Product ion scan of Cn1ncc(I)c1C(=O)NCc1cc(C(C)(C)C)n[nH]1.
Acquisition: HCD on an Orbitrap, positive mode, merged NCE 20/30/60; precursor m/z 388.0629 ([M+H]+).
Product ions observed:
strong (>30%): 137.1070
medium (5-30%): 122.0833 155.1176 234.9360 388.0627
weak (<5%): 80.0364
